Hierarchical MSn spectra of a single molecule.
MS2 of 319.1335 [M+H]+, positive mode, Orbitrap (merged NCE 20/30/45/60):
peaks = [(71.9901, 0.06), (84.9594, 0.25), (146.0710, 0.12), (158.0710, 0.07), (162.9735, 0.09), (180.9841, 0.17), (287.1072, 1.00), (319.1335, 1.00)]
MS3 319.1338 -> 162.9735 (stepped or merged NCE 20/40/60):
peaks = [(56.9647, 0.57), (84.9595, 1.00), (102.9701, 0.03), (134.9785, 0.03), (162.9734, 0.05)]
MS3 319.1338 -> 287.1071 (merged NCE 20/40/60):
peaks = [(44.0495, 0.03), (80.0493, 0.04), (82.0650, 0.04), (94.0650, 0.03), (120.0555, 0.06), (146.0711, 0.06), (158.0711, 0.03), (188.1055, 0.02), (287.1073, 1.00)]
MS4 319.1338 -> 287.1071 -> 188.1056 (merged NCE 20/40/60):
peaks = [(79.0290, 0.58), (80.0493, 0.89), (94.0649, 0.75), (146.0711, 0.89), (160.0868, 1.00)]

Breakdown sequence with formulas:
C14H19N6OS+ -(CH4O)-> C13H15N6S+ -(C3H3N2S)-> C10H12N4+
Molecular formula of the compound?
C14H18N6OS
Please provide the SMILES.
COCc1nsc(N2CC3CN(c4cnccn4)CC3C2)n1
